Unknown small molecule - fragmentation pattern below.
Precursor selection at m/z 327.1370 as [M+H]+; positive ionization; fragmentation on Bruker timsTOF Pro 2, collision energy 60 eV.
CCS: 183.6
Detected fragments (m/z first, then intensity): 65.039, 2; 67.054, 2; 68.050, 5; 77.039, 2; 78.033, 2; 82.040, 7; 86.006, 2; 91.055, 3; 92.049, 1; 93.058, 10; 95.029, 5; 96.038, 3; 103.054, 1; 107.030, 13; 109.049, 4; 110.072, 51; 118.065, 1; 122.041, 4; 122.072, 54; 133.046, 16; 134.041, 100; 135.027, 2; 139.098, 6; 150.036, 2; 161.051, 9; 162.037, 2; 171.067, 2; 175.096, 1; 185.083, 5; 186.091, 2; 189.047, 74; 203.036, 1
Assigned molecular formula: C16H15FN6O
Which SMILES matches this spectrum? O=C(NCc1nnc2n1CCC2)c1cc(-c2ccc(F)cc2)[nH]n1
What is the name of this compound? 5-(4-fluorophenyl)-N-({5H,6H,7H-pyrrolo[2,1-c][1,2,4]triazol-3-yl}methyl)-1H-pyrazole-3-carboxamide
